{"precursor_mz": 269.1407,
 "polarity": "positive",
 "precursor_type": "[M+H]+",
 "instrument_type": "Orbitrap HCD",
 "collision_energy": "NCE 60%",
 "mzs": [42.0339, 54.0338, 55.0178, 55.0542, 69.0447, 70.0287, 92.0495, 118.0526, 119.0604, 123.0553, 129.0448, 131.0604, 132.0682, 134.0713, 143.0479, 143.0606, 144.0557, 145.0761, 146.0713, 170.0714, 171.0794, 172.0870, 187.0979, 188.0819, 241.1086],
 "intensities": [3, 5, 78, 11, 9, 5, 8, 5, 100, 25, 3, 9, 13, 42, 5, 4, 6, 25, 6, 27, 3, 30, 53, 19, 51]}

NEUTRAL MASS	268.1324
PRECURSOR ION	C15H17N4O+
FRAGMENTS	241.1086 C13H13N4O+, 187.0979 C10H11N4+, 119.0604 C7H7N2+
NEUTRAL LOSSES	C2H4 (ethylene) to 241.1086
FORMULA	C15H16N4O
RDBE	10
GROUPS	benzene ring, imidazole
SMILES	c12ccccc1ncn2CCc1noc(C2CCC2)n1
